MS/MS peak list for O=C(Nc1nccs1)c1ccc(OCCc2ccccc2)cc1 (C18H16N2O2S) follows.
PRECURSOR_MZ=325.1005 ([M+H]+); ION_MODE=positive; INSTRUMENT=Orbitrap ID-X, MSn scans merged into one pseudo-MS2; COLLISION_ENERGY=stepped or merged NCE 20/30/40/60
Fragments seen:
{(51.023 0.17); (53.039 0.02); (65.038 0.08) C5H5+; (77.038 0.12) C6H5+; (79.054 0.21) C6H7+; (95.049 0.17) C6H7O+; (103.054 0.14) C8H7+; (105.070 1.00) C8H9+; (121.028 0.10) C7H5O2+; (225.091 0.76) C15H13O2+; (325.100 0.08) C18H17N2O2S+}
